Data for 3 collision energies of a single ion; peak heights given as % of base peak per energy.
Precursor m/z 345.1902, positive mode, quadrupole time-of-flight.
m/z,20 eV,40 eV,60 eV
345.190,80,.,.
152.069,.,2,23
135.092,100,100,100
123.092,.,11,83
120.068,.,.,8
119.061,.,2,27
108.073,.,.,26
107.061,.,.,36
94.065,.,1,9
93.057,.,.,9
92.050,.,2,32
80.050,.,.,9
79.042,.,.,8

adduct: [M+H]+
fragments: 152.069 C6H9F3N+, 135.092 C8H11N2+, 123.092 C7H11N2+, 119.061 C7H7N2+, 107.061 C6H7N2+, 92.050 C6H6N+
formula: C16H23F3N4O
smiles: CC(=O)N1CC(NCc2cnccc2N(C)C)CCC1C(F)(F)F
